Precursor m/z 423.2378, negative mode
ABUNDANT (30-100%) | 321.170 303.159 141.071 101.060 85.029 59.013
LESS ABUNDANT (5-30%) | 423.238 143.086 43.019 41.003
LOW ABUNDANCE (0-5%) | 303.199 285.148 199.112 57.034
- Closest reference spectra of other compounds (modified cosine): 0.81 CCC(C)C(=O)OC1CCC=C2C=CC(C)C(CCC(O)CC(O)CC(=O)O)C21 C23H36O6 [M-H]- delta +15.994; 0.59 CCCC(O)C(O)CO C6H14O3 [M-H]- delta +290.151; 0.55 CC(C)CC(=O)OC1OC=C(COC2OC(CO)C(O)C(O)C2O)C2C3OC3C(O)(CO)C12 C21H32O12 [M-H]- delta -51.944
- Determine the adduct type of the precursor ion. [M-H]-
- Monoisotopic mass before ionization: 424.2461
- Formula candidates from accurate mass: C18H37ClN4O5 (-0.4 ppm), C16H33FN6O6 (+1.2 ppm), C23H36O7 (-2.4 ppm); 34 CHNOPSFCl formulas within 5 ppm
- Empirical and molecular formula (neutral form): C23H36O7
- Diagnostic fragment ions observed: 59.013 = acetate or sugar cross-ring ion
- Any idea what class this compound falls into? Organic acids and derivatives > Hydroxy acids and derivatives > Medium-chain hydroxy acids and derivatives
- Can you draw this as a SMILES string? CCC(C)C(=O)OC1CC(O)C=C2C=CC(C)C(CCC(O)CC(O)CC(=O)O)C21
- Name: pravastatin
- Family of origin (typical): Trichocomaceae
- Instrument: Orbitrap ID-X, MSn scans merged into one pseudo-MS2
- Collision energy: merged NCE 20/30/40/60
